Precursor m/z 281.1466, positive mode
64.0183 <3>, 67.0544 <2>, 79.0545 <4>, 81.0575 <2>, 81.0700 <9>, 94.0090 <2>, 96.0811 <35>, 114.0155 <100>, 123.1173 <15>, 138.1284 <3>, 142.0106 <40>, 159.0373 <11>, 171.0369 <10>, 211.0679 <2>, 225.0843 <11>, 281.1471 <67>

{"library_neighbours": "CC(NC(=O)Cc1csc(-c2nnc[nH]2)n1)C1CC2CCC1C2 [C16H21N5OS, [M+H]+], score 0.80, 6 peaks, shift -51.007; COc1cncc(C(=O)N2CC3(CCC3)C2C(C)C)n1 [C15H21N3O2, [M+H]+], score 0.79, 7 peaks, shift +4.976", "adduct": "[M+H-H2O]+", "neutral_mass": "298.1493", "candidate_formulas": "C10H18N8O3 (-1.0 ppm), C12H21F3N2O3 (-1.8 ppm), C15H20F2N2O2 (+2.0 ppm), C20H23Cl (+3.6 ppm); 24 CHNOPSFCl formulas within 10 ppm", "formula": "C15H20F2N2O2", "groups": "amide, alcohol, pyridine, pyrrolidine, aryl fluoride", "smiles": "CC(C)CC1(CO)CCCN1C(=O)c1ncc(F)cc1F", "instrument": "Bruker timsTOF Pro 2", "collision_energy": "20/40/60 eV combined", "ccs": "158.6"}
